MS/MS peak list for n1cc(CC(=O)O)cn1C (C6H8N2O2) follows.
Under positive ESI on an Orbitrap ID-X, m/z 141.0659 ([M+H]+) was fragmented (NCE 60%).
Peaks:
mass	95.060	54.034	68.049	42.034	55.041	66.034	81.044	69.057	41.038
RA	100	37	30	29	18	6	2	2	2
